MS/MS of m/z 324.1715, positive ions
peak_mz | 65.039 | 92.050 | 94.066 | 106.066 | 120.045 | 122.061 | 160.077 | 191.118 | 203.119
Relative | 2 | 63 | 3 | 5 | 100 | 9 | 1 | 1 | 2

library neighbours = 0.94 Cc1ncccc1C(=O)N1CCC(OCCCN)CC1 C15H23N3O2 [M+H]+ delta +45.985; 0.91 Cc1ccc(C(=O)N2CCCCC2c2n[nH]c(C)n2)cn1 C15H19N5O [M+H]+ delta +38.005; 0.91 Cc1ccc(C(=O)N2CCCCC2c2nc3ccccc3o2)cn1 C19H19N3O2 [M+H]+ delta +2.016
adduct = [M+H]+
formula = C19H21N3O2
groups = amide; lactam; benzene ring; pyridine
name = N-ethyl-6-methyl-N-(2-oxo-1-phenylpyrrolidin-3-yl)pyridine-3-carboxamide
smiles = CCN(C(=O)c1ccc(C)nc1)C1CCN(c2ccccc2)C1=O
instrument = Bruker timsTOF Pro 2
collision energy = 40 eV
ccs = 182.0
